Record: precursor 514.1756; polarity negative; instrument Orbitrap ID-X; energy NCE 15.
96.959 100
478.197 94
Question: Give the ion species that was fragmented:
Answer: [M+Cl]-
Question: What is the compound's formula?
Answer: C26H29N3O6
Question: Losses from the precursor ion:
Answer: ClH (hydrogen chloride) to 478.197
Question: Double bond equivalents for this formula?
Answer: 14
Question: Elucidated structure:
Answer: COC(=O)C1=C(C)NC(C)=C(C(=O)OCCN(C)Cc2ccccc2)C1c1cccc([N+](=O)[O-])c1
Question: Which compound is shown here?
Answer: Nicardipine
